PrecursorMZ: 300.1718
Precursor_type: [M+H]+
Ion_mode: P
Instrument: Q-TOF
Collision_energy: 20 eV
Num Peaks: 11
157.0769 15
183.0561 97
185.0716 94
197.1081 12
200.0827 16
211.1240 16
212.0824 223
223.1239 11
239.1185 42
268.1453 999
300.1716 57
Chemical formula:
C17H21N3O2
Propose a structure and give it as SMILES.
CCC1CCN1C(=O)c1cnn(-c2ccccc2)c1COC
Library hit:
4-(2-ethylazetidine-1-carbonyl)-5-(methoxymethyl)-1-phenyl-1H-pyrazole
